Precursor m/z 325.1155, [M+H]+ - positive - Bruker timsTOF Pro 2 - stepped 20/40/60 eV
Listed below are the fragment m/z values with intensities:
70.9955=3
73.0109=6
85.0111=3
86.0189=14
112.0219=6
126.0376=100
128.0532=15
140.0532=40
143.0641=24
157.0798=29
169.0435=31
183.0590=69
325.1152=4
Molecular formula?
C14H20N4OS2
Predicted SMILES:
Cc1cnc(C(C)CNC(=O)NCc2nc(C)c(C)s2)s1
